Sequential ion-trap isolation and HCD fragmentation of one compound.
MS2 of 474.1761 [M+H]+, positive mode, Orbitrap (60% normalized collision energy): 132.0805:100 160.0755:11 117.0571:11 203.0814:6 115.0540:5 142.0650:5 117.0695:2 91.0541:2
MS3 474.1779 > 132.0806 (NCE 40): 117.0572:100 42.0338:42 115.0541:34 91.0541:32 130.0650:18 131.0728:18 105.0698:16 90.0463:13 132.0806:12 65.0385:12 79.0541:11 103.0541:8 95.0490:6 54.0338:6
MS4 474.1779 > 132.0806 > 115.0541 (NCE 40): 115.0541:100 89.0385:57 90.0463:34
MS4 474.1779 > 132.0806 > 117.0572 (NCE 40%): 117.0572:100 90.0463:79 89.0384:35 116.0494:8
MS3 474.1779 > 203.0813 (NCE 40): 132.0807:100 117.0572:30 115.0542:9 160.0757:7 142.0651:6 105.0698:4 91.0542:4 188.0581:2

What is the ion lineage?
C25H24N5O5+ -(C16H14N4O5)-> C9H10N+ -(H3N)-> C9H7+
C25H24N5O5+ -(C16H14N4O5)-> C9H10N+ -(CH3)-> C8H7N+
C25H24N5O5+ -(C14H13N3O3)-> C11H11N2O2+
1. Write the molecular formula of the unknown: C25H23N5O5
2. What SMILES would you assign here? c1(C(=O)NCc2cccc(C3(C)NC(=O)NC3=O)c2)cc(-c2cc(C)oc2C)nc2onc(C)c12
